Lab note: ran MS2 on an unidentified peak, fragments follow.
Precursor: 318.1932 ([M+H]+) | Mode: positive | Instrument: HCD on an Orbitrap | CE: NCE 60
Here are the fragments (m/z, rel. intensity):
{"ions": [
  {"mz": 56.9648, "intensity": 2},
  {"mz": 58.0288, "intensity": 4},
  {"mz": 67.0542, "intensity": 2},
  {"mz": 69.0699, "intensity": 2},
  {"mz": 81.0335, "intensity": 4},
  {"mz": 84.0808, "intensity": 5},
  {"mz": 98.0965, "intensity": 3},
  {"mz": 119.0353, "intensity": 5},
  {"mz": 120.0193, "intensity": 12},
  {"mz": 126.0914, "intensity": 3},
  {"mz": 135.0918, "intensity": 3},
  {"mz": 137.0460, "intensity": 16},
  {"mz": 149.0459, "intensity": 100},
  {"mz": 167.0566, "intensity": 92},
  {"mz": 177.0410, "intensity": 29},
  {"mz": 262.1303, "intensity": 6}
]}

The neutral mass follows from [M+H]+ as 318.1932 - 1.0073 = 317.1859 Da.
Mass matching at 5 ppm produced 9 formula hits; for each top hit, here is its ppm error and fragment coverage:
C13H24FN5O3 -1.2 ppm, 9%
C16H23N5O2 +2.4 ppm, 99%
C16H31NOS2 +3.8 ppm, 77%
Unlike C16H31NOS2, C16H23N5O2 can explain m/z 120.0193, namely as C5H2N3O+.
Going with C16H23N5O2 here - most fragments fit it, +2.4 ppm off, RDBE 8.
MS2 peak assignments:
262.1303 C12H16N5O2+, loss of butene (C4H8)
177.0410 C7H5N4O2+, loss of C9H19N
149.0459 C6H5N4O+, loss of C10H19NO
137.0460 C5H5N4O+, loss of C11H19NO
120.0193 C5H2N3O+, loss of C11H22N2O
119.0353 C5H3N4+, loss of C11H21NO2
84.0808 C5H10N+, loss of C11H14N4O2
These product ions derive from CC(C)(C)n1ncc2c(=O)n(CC(=O)NC3CCCC3)cnc21, molecular formula C16H23N5O2.
